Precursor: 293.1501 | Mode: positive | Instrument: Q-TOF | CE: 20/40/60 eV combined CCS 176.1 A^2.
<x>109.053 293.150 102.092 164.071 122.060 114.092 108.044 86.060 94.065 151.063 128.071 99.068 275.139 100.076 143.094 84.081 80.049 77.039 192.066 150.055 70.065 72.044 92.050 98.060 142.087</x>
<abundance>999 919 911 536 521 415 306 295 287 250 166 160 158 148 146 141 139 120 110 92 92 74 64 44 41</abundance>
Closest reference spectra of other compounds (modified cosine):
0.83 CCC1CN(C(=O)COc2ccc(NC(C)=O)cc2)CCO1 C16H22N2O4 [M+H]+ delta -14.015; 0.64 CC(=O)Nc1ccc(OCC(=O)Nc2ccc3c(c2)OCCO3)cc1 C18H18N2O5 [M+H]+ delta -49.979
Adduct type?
[M+H]+
Suggest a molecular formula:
C15H20N2O4
What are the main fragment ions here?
164.071 C9H10NO2+; 109.053 C6H7NO+; 102.092 C5H12NO+
Structural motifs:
amide, benzene ring, morpholine
Which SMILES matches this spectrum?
CC(=O)Nc1ccc(OCC(=O)N2CCOC(C)C2)cc1
